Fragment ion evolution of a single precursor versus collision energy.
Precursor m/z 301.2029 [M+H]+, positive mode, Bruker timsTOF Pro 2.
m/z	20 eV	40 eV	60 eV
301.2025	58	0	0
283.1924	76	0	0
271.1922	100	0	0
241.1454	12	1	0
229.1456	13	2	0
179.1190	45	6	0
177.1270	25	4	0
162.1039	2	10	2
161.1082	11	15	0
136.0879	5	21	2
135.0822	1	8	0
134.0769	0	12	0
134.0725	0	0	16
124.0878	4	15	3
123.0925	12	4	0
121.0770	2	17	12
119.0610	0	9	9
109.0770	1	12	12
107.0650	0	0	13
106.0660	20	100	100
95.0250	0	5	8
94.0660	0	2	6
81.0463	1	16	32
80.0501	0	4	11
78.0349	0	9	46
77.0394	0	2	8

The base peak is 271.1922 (C16H23N4+) when the collision energy is low and 106.0660 (C7H8N+) when it is high.
FRAGMENTS	283.1924 C17H23N4+, 271.1922 C16H23N4+, 241.1454 C14H17N4+, 229.1456 C13H17N4+, 179.1190 C10H15N2O+, 161.1082 C10H13N2+, 136.0879 C7H10N3+, 134.0725 C7H8N3+
FORMULA	C17H24N4O
NAME	(2S,3S)-2-[1-(propan-2-yl)-1H-pyrazol-5-yl]-N-[1-(pyridin-2-yl)ethyl]oxolan-3-amine
SMILES	CC(NC1CCOC1c1ccnn1C(C)C)c1ccccn1
